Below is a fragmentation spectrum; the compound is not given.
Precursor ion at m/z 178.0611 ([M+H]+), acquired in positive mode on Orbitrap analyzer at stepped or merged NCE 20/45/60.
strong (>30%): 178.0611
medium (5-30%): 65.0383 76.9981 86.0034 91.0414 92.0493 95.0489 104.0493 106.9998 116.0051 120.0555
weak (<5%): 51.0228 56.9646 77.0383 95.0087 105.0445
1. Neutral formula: C8H7N3O2
2. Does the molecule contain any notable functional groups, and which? carboxylic acid; benzene ring
3. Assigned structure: O=C(O)Cn1nnc2ccccc21
